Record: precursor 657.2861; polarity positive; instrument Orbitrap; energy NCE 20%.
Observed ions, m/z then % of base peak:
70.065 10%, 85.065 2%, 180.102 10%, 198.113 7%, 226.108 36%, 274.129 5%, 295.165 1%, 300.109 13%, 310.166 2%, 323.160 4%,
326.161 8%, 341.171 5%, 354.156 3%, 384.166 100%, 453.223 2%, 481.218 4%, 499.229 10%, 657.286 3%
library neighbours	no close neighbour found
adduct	[M+H]+
neutral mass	656.2793
formula	C30H44N2O14
precursor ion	C30H45N2O14+
fragments	499.229 C23H35N2O10+, 384.166 C18H26NO8+, 300.109 C13H18NO7+, 226.108 C11H16NO4+, 70.065 C4H8N+
name	amyloid P-IN-1
smiles	C1CCN(C(=O)CCCCC(=O)N2CCCC2C(=O)OCOC(=O)OC2CCOCC2)C1C(=O)OCOC(=O)OC1CCOCC1
